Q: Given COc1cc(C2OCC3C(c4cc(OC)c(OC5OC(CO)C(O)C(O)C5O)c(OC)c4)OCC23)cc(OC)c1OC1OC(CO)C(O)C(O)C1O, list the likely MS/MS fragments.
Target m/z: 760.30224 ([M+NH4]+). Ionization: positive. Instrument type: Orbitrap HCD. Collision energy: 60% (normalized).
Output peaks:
strong (>30%): 173.05963 [C11H9O2+] 145.06447 [C10H9O+] 190.06233 [C11H10O3+] 217.08598 [C13H13O3+] 167.07016 [C9H11O3+] 117.06952
medium (5-30%): 205.08572 [C12H13O3+] 107.04878 [C7H7O+]
